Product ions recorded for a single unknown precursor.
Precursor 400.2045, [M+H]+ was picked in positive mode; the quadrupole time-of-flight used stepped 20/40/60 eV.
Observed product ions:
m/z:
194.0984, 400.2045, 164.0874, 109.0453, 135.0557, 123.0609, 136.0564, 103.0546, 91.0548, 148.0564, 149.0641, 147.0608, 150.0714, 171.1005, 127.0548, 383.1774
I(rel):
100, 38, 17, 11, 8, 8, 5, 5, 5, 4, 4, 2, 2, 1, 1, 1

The [M+H]+ assignment implies a neutral mass of 400.2045 - 1.0073 = 399.1972 Da.
Formula: C22H26FN3O3, +3.5 ppm, RDBE 11 (one of 76 candidates at 10 ppm).
The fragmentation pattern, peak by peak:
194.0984 C11H13FNO+, loss of C11H14N2O2
164.0874 C10H11FN+, loss of C12H16N2O3
149.0641 C9H8FN+, loss of C13H19N2O3
148.0564 C9H7FN+, loss of C13H20N2O3
136.0564 C8H7FN+, loss of C14H20N2O3
123.0609 C8H8F+, loss of C14H19N3O3
109.0453 C7H6F+, loss of C15H21N3O3; fluorobenzyl
103.0546 C8H7+, loss of C14H20FN3O3
Pieces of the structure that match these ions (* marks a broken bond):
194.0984 *CN1CCOC(c2ccc(F)cc2)C1
123.0609 *CC(*)c1ccc(F)cc1
109.0453 *C(*)c1ccc(F)cc1
Spectrum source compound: NC(=O)CCN(Cc1ccccc1)C(=O)CN1CCOC(c2ccc(F)cc2)C1, C22H26FN3O3.
